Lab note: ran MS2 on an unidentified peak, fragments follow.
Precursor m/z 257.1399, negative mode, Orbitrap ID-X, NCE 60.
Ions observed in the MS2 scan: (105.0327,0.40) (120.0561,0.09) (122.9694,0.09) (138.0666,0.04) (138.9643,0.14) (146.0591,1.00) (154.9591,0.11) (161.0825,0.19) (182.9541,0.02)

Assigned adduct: [M-H]-. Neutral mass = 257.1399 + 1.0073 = 258.1472 Da.
Entry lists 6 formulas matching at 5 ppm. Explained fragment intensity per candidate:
C14H26S2 -1.6 ppm, 0%
C9H18F4N4 +1.6 ppm, 48%
C13H22O5 +1.8 ppm, 0%
C7H15FN10 +2.5 ppm, 80%
C14H18N4O -3.4 ppm, 82%
C14H18N4O or C7H15FN10? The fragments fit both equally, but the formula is C14H18N4O (-3.4 ppm, RDBE 8).
Given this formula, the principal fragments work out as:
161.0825 C8H9N4-, loss of C6H8O
146.0591 C7H6N4-, loss of C7H11O
Substructures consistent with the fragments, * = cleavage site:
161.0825 *Nc1cnc2c(c1)c(C)nn2C
Final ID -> Cc1nn(C)c2ncc(NC(=O)C3CC3(C)C)cc12 | C14H18N4O
